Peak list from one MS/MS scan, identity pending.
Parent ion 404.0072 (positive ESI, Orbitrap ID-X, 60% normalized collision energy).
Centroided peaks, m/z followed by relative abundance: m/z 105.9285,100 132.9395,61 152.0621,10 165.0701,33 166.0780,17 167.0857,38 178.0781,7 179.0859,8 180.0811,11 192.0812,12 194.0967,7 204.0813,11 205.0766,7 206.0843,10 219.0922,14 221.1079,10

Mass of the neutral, [M+H]+ basis: 404.0072 - 1.0073 = 402.9999 Da
The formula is C17H14BrN3O2S (+2.3 ppm, RDBE 12).
Observed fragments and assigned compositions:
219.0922 C15H11N2+, loss of C2H4BrNO2S
167.0857 C13H11+, loss of C4H4BrN3O2S
166.0780 C13H10+, loss of C4H5BrN3O2S
165.0701 C13H9+, loss of C4H6BrN3O2S
152.0621 C12H8+, loss of C5H7BrN3O2S
Fragmentation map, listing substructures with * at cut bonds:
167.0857 *c1ccc(C2CC2)c2ccccc12
166.0780 *c1ccc(C2CC2)c2ccccc12
165.0701 *c1ccc(C2CC2)c2ccccc12
Can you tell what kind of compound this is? Triazoles
Assigned: Lesinurad / C17H14BrN3O2S / O=C(O)CSc1nnc(Br)n1-c1ccc(C2CC2)c2ccccc12
